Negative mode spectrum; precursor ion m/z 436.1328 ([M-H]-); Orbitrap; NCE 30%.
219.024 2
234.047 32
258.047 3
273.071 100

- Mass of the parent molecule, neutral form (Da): 437.1409
- Formula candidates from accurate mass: C15H28Cl2F3N5S (+1.4 ppm), C25H24ClNO4 (+1.6 ppm), C23H23N3O4S (-1.9 ppm), C21H17F2N7O2 (-2.5 ppm), C17H28ClN3O6S (+3.1 ppm); 106 CHNOPSFCl formulas within 5 ppm
- So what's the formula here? C23H23N3O4S
- Structure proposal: CCOc1ccccc1NC(=O)Cc1csc2nc(-c3ccc(OC)c(OC)c3)cn12
- Name: 2-[6-(3,4-DIMETHOXYPHENYL)IMIDAZO[2,1-B][1,3]THIAZOL-3-YL]-N-(2-ETHOXYPHENYL)ACETAMIDE
